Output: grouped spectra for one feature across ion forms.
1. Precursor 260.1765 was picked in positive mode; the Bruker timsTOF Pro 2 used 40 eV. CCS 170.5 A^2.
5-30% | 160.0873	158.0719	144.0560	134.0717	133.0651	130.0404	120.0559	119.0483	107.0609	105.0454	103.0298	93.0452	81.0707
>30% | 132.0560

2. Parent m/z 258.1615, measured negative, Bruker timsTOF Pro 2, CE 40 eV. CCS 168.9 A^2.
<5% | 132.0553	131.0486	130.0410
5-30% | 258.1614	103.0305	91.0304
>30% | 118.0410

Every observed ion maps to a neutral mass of 259.1692 from 260.1765 as [M+H]+; 259.1688 from 258.1615 as [M-H]-.
Deduce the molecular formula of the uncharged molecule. C15H21N3O
Assign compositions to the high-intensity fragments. from the [M+H]+ precursor, 158.0719 C9H8N3+, 134.0717 C7H8N3+, 132.0560 C7H6N3+, 120.0559 C6H6N3+, 105.0454 C6H5N2+
Write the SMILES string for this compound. CC(C)C1OCCCC1CNc1ccc(C#N)nc1
